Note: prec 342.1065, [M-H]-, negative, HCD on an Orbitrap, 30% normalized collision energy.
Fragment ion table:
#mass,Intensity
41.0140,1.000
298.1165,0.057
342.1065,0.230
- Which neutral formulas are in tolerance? C19H19FNO2P (+0.1 ppm), C13H21N5O2S2 (+0.3 ppm), C15H16F3N3O3 (-1.7 ppm), C8H13F4N9O2 (+2.7 ppm), C17H20ClF2NO2 (-3.7 ppm); 39 CHNOPSFCl formulas within 5 ppm
- Assigned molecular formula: C15H16F3N3O3
- Key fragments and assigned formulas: 298.1165 C14H15F3N3O-; 41.0140 CHN2-
- What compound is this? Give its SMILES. CC(C)(C)C(NC(=O)c1ccc(F)c(C(F)F)c1)c1noc(=O)[nH]1
